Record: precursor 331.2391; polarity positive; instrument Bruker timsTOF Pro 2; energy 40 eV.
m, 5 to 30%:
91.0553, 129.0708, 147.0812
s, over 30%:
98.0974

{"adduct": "[M+H]+", "formula": "C20H30N2O2", "groups": "amide; tertiary amine; benzene ring; piperidine; morpholine", "smiles": "O=C(CCCc1ccccc1)N1CCC(CN2CCOCC2)CC1", "name": "1-{4-[(morpholin-4-yl)methyl]piperidin-1-yl}-4-phenylbutan-1-one"}
